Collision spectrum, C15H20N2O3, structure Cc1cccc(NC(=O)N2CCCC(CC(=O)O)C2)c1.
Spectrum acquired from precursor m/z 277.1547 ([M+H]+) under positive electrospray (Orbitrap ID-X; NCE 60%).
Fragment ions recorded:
{(126.0909, 100) <C7H12NO+>, (108.0804, 31) <C7H10N+>, (83.0488, 28) <C5H7O+>, (81.0695, 24) <C6H9+>, (80.0491, 21) <C5H6N+>, (109.0644, 19) <C7H9O+>, (79.0538, 12) <C6H7+>, (84.0804, 12) <C5H10N+>, (82.0648, 9) <C5H8N+>, (44.0493, 8) <C2H6N+>, (91.0538, 7) <C7H7+>, (56.0492, 7) <C3H6N+>}
